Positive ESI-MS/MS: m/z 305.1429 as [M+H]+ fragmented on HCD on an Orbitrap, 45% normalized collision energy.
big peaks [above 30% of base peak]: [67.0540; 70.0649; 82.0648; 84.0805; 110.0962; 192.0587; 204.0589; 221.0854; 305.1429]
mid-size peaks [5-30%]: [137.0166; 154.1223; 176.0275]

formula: C15H20N4OS
groups: tertiary amine; aniline nitrogen; pyridine; pyrrolidine; thiazole
smiles: c1cc2sc(NC3CCN(C4CCOCC4)C3)nc2cn1
